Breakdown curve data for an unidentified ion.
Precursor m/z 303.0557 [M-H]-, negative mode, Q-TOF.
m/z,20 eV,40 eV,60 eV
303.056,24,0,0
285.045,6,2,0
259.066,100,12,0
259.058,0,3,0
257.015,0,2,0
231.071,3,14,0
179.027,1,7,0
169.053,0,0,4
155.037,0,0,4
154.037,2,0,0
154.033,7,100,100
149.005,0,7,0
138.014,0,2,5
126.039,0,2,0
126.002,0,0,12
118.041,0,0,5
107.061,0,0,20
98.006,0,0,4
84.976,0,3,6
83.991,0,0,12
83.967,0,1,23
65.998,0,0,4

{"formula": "C13H12N4O3S", "smiles": "N1(C(=O)c2csc(-c3cnccn3)n2)CCCC1C(=O)O"}
